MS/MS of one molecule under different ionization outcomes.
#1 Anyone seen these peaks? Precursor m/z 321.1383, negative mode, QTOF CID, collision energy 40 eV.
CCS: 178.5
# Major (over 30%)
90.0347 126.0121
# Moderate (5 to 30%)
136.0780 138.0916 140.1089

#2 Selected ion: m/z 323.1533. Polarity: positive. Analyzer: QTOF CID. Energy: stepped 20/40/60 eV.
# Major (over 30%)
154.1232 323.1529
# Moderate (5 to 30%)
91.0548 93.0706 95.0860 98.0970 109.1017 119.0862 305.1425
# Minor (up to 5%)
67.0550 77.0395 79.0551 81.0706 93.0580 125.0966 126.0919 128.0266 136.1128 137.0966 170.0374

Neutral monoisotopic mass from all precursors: 322.1456 from 321.1383 as [M-H]-, 322.1460 from 323.1533 as [M+H]+.
Give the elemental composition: C17H23ClN2O2. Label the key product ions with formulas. from the [M-H]- precursor, 140.1089 C8H14NO-, 138.0916 C8H12NO-, 136.0780 C8H10NO-, 126.0121 C6H5ClN-, 90.0347 C6H4N-. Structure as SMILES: O=C(CCN1CCCCC1C1(O)CC1)Nc1ccccc1Cl.
